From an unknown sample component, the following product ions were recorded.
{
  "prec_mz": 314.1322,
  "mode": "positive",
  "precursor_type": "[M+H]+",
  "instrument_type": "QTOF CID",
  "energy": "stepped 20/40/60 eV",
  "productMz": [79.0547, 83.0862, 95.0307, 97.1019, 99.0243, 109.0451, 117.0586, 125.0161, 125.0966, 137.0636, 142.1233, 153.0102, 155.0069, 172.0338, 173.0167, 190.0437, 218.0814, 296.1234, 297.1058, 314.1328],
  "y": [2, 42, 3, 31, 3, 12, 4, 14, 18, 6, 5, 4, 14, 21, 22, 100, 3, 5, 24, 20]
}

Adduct [M+H]+ -> M = 314.1322 - 1.0073 = 313.1249 Da
Mass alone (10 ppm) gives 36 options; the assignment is C16H21ClFNO2, error +1.4 ppm, RDBE 6.
Fragment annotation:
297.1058 C16H19ClFO2+, loss of ammonia (H3N)
190.0437 C8H10ClFNO+, loss of C8H12O
173.0167 C8H7ClFO+, loss of C8H15NO
172.0338 C8H8ClFN+, loss of C8H14O2
155.0069 C8H5ClF+, loss of C8H17NO2
125.0966 C8H13O+, loss of C8H9ClFNO
109.0451 C7H6F+, loss of C9H16ClNO2; fluorobenzyl
97.1019 C7H13+, loss of C9H9ClFNO2
83.0862 C6H11+, loss of C10H11ClFNO2
Interpreted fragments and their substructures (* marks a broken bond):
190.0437 *NC(CO)c1cccc(Cl)c1F
173.0167 *C(CO)c1cccc(Cl)c1F
172.0338 *CC(N*)c1cccc(Cl)c1F
155.0069 *CC(*)c1cccc(Cl)c1F
Confirmed: CC1(CC(=O)NC(CO)c2cccc(Cl)c2F)CCCC1 (C16H21ClFNO2).
